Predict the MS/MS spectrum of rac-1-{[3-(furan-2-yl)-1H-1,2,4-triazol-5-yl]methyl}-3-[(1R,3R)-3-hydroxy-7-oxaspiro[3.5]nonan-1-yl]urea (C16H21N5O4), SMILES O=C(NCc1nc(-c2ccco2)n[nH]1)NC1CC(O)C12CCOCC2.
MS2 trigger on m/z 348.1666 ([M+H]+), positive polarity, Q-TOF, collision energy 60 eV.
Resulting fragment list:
#1 add_peak(94.0290, 100.0) (C5H4NO+)
#2 add_peak(148.0510, 83.2) (C7H6N3O+)
#3 add_peak(77.0386, 7.2) (C6H5+)
#4 add_peak(136.0507, 6.0) (C6H6N3O+)
#5 add_peak(93.0335, 5.1) (C6H5O+)
#6 add_peak(120.0441, 4.5) (C7H6NO+)
#7 add_peak(79.0546, 3.8) (C6H7+)
#8 add_peak(91.0542, 3.8) (C7H7+)
Ion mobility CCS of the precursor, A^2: 180.7
